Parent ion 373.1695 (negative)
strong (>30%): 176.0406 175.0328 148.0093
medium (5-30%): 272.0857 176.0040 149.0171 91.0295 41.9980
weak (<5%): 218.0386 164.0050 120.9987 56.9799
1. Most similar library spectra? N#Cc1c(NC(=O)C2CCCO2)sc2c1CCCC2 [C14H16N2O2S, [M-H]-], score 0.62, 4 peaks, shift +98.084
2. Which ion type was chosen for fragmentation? [M-H]-
3. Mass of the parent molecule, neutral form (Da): 374.1776
4. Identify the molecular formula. C19H26N4O2S
5. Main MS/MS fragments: 272.0857 C14H14N3OS-; 176.0040 C8H4N2OS-; 149.0171 C7H5N2S-; 148.0093 C7H4N2S-; 41.9980 CNO-
6. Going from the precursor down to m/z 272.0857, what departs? C5H11NO
7. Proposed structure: c1cc(-c2ccc(C(=O)NC(C)C3(N4CCOCC4)CCCC3)s2)[nH]n1
8. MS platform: Orbitrap ID-X
9. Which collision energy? NCE 60
